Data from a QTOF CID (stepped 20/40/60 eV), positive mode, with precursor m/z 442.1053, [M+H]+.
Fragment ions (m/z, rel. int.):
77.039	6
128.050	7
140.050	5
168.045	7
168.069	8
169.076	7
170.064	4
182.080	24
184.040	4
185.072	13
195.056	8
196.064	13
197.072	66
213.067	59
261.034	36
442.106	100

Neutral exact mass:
441.0970
Molecular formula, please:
C19H18F3N3O4S
If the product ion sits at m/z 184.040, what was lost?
C13H10N2O4
Class-specific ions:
77.039 = phenyl
Unsaturation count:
11
Which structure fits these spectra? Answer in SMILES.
OC(C1CCN(S(=O)(=O)c2cnc3onc(-c4ccccc4)c3c2)CC1)C(F)(F)F
